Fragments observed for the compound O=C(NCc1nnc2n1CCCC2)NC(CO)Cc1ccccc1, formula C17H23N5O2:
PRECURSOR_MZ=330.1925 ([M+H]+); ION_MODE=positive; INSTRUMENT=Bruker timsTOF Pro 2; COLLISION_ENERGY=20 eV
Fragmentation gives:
136.087 10 C7H10N3+
153.114 100 C7H13N4+
179.093 60 C8H11N4O+
197.103 3
312.181 3 C17H22N5O+
330.193 32 C17H24N5O2+
CCS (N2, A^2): 177.4
